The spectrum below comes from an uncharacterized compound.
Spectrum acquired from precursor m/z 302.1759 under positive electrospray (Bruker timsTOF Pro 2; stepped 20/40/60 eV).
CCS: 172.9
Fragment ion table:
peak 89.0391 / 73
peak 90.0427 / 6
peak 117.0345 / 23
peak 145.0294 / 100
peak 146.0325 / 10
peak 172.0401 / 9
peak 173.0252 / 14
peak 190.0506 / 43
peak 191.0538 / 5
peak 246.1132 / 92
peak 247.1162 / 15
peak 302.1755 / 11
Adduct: [M+H]+
Formula: C18H23NO3
Groups: amide; benzene ring
Smiles: CCC(C)N(C(=O)c1cc2ccccc2c(=O)o1)C(C)CC
